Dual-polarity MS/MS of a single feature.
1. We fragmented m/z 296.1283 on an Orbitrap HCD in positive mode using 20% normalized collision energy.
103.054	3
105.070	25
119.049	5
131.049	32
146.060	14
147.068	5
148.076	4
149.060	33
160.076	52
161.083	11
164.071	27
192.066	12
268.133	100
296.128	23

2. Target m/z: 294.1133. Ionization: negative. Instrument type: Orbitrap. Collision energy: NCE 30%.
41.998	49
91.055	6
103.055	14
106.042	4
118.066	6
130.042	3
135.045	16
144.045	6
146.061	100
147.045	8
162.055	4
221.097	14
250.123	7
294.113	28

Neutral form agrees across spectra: 295.1210 from 296.1283 as [M+H]+; 295.1206 from 294.1133 as [M-H]-.
FORMULA: C18H17NO3
FRAGMENTS: from the [M-H]- precursor, 221.097 C16H13O-; 146.061 C9H8NO-; 135.045 C8H7O2-; 103.055 C8H7-; 41.998 CNO-
SMILES: O=C(O)c1ccc(CCNC(=O)C2Cc3ccccc32)cc1
